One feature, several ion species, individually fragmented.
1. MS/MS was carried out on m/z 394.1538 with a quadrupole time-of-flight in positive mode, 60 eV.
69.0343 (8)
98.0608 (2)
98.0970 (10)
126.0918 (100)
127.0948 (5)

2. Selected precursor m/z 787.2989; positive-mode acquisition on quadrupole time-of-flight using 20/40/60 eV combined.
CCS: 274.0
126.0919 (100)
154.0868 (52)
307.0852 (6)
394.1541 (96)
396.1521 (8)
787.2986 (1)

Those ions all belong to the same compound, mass 393.1465 from 394.1538 as [M+H]+, 393.1458 from 787.2989 as [2M+H]+.
Best-fit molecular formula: C19H24ClN3O4
Can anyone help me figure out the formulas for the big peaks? from the [M+H]+ precursor, 126.0918 C7H12NO+; 98.0970 C6H12N+; 69.0343 C4H5O+
Output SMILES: CCC(C(=O)Nc1ccc(C(=O)N2CCOCC2)c(Cl)c1)N1CCCC1=O
